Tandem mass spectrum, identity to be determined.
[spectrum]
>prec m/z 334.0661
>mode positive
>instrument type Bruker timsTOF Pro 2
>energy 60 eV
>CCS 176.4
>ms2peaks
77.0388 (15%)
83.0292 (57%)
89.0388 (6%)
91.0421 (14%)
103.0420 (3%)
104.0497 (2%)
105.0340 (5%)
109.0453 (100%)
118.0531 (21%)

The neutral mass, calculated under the [M+H]+ assumption, is 334.0661 - 1.0073 = 333.0588 Da.
Even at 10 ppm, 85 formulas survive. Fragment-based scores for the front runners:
C13H6F3N7O +0.7 ppm, 100%
C15H10ClF2N5 -1.4 ppm, 100%
C15H12FN3O3S +1.5 ppm, 100%
C16H5F2N7 +4.1 ppm, 100%
C15H12FN3O3S or C16H5F2N7? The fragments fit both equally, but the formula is C15H12FN3O3S (+1.5 ppm, RDBE 11).
Identify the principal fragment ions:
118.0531 C7H6N2+, loss of C8H7FNO3S
109.0453 C7H6F+, loss of C8H7N3O3S; fluorobenzyl
89.0388 C7H5+, loss of C8H8FN3O3S
77.0388 C6H5+, loss of C9H8FN3O3S; phenyl
The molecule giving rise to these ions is Cc1cc(F)cc(S(=O)(=O)Nc2nnc(-c3ccccc3)o2)c1 (C15H12FN3O3S).
